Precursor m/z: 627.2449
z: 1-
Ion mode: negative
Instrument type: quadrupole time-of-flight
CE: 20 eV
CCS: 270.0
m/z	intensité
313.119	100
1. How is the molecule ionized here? [2M-H]-
2. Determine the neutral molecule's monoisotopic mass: 314.1267
3. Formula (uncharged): C17H18N2O4
4. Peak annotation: 313.119 C17H17N2O4-
